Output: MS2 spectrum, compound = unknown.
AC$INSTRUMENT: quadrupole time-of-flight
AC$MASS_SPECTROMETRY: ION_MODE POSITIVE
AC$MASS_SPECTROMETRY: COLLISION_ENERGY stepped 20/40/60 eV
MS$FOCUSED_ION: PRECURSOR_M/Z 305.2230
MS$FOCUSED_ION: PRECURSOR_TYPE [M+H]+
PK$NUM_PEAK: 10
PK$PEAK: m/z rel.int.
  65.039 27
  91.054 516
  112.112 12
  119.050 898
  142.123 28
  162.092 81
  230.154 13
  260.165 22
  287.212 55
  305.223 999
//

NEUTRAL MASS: 304.2151
PRECURSOR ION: C18H29N2O2+
FRAGMENTS: 162.092 C10H12NO+, 119.050 C8H7O+, 91.054 C7H7+
DIAGNOSTIC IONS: 91.054 = benzyl/tropylium
FORMULA: C18H28N2O2
RDBE: 6
GROUPS: amide; alcohol; tertiary amine; benzene ring; pyrrolidine
SMILES: CC(C)C1(CO)CCN(Cc2cccc(C(=O)N(C)C)c2)C1
